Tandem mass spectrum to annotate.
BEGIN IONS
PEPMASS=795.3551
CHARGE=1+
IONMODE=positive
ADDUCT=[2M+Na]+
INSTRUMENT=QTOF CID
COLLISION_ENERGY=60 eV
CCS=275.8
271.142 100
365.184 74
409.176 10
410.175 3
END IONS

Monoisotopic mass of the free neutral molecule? 386.1842. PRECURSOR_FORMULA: C42H52N4NaO10+. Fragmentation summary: 365.184 C20H26N2NaO3+; 271.142 C14H20N2NaO2+. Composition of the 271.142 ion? C14H20N2NaO2+. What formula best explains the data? C21H26N2O5. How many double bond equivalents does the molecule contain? 10. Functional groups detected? carboxylic acid, amide, methoxy, benzene ring. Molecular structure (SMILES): COc1ccc(NC(=O)C2(C(=O)O)CC=CC2)cc1NC(=O)C1CCCCC1.
